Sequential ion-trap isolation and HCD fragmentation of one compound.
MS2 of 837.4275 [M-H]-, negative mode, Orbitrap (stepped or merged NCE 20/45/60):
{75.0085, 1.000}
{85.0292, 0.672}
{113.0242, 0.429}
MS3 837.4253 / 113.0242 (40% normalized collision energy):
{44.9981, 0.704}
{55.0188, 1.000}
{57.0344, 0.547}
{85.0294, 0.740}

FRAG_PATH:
C43H65O16-, minus C38H60O13 gives C5H5O3-
Formula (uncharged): C43H66O16. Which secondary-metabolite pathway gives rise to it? Terpenoids / Triterpenoids. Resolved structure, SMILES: COC(=O)C1(C)CCC2(C(=O)OC3OC(CO)C(O)C(O)C3O)CCC3(C)C(=CCC4C5(C)CCC(OC6OC(C(=O)O)C(O)C(O)C6O)C(C)(C)C5CCC43C)C2C1. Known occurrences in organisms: Talinum fruticosum, Chenopodium quinoa.
